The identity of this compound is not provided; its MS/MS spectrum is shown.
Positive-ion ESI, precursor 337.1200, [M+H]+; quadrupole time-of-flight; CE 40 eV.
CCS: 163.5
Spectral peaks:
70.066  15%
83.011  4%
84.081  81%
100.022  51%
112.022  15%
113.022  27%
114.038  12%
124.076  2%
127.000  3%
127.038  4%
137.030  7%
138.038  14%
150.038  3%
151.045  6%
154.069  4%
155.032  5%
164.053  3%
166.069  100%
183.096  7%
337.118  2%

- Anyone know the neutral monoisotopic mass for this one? 336.1119
- The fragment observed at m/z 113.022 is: C3H4F3O+
- From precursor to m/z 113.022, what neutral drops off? C11H16N2OS
- Which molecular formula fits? C14H19F3N2O2S
- how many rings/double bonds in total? 5
- What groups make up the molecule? amide, piperidine, thiazole, trifluoromethyl
- Proposed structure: Cc1csc(C2CCCCN2C(=O)CCOCC(F)(F)F)n1
